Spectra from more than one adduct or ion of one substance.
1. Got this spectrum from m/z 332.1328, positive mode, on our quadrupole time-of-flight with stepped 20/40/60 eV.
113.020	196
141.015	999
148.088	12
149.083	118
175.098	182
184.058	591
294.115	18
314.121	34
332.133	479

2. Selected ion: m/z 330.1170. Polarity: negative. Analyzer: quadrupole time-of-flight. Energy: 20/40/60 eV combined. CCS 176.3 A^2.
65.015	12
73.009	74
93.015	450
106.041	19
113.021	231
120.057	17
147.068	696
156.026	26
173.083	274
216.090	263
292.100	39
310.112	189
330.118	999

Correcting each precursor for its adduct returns 331.1255 from 332.1328 as [M+H]+; 331.1243 from 330.1170 as [M-H]-.
formula: C16H15F2N5O
fragments: from the [M-H]- precursor, 216.090 C10H10N5O-; 173.083 C9H9N4-; 147.068 C7H7N4-; 113.021 C6H3F2-; 93.015 C6H2F-
smiles: Cc1nnc(NCCNC(=O)c2ccc(F)cc2F)c(C#N)c1C
name: N-{2-[(4-cyano-5,6-dimethylpyridazin-3-yl)amino]ethyl}-2,4-difluorobenzamide
